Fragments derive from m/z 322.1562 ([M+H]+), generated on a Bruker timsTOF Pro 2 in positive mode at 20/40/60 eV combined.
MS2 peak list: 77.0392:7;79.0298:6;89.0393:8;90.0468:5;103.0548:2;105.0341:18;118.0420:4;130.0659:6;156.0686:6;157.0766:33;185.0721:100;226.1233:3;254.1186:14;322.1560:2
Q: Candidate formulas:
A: C11H23F4N3OS (-2.7 ppm), C19H19N3O2 (+3.7 ppm), C15H25ClFNO3 (-5.5 ppm), C14H19F4N3O (+7.8 ppm), C24H19N (-8.8 ppm); 33 CHNOPSFCl formulas within 10 ppm
Q: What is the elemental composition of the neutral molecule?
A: C19H19N3O2
Q: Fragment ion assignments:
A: 254.1186 C16H16NO2+; 185.0721 C11H9N2O+; 157.0766 C10H9N2+; 105.0341 C7H5O+; 89.0393 C7H5+
Q: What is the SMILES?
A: CCOc1ccccc1NC(=O)c1ccc(Cn2cccn2)cc1
